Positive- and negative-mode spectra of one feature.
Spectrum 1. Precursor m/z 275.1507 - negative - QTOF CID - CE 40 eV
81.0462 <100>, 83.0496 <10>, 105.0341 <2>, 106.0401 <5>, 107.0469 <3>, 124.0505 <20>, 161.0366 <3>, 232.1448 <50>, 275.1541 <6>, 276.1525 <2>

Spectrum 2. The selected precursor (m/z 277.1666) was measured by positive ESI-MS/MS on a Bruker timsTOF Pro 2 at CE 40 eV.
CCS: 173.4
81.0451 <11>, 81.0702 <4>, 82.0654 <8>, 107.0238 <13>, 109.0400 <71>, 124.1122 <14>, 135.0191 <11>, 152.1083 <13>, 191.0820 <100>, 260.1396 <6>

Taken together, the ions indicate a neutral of 276.1580 from 275.1507 as [M-H]-, 276.1593 from 277.1666 as [M+H]+.
- Determine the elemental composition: C14H20N4O2
- Major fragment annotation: from the [M-H]- precursor, 232.1448 C13H18N3O-; 124.0505 C5H6N3O-; 106.0401 C5H4N3-; 83.0496 C5H7O-; 81.0462 C4H5N2-
- Structural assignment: NC(=O)c1cc(NC(=O)C2CCCNC2C2CC2)c[nH]1
